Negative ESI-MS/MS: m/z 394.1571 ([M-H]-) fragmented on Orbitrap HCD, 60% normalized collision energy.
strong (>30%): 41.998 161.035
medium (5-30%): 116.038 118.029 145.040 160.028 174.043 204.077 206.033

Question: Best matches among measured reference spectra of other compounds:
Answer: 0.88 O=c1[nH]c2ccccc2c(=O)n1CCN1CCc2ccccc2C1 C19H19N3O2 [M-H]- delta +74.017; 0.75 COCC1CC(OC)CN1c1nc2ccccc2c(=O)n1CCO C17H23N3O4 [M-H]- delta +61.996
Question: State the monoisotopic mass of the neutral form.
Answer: 395.1645
Question: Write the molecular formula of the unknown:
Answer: C22H22FN3O3
Question: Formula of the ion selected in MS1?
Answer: C22H21FN3O3-
Question: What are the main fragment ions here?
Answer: 174.043 C9H6N2O2-, 161.035 C8H5N2O2-, 160.028 C8H4N2O2-, 116.038 C7H4N2-, 41.998 CNO-
Question: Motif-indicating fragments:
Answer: 41.998 = cyanate
Question: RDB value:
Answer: 13
Question: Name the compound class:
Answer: Organooxygen compounds / Carbonyl compounds
Question: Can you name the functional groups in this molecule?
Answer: ketone; tertiary amine; benzene ring; piperidine; pyrimidine; aryl fluoride
Question: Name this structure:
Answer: Ketanserin
Question: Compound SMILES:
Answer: O=C(c1ccc(F)cc1)C1CCN(CCn2c(=O)[nH]c3ccccc3c2=O)CC1
